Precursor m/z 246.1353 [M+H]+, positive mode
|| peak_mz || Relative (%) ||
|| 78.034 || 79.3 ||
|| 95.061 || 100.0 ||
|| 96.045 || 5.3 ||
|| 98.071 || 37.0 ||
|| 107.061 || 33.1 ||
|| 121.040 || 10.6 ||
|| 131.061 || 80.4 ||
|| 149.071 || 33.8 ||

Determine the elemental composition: C12H15N5O. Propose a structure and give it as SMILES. Cc1nc(C)n(CCC(=O)Nc2ccccn2)n1. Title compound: 3-(3,5-dimethyl-1H-1,2,4-triazol-1-yl)-N-(pyridin-2-yl)propanamide. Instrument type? Bruker timsTOF Pro 2. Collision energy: 40 eV. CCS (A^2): 154.4.
